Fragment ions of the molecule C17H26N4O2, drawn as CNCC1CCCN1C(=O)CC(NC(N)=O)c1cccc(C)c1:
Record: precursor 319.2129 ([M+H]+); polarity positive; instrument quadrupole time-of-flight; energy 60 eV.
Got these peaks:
228.1390 ... 0.15 (C15H18NO+)
145.0656 ... 0.76 (C10H9O+)
126.0921 ... 0.23 (C7H12NO+)
120.0817 ... 0.62 (C8H10N+)
119.0500 ... 0.14
118.0660 ... 0.04 (C8H8N+)
117.0709 ... 1.00 (C9H9+)
115.0550 ... 0.87 (C9H7+)
113.1082 ... 0.09 (C6H13N2+)
93.0708 ... 0.30 (C7H9+)
91.0554 ... 0.59 (C7H7+)
84.0820 ... 0.48 (C5H10N+)
82.0661 ... 0.08 (C5H8N+)
77.0397 ... 0.06 (C6H5+)
70.0665 ... 0.08 (C4H8N+)
Ion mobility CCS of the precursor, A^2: 180.1
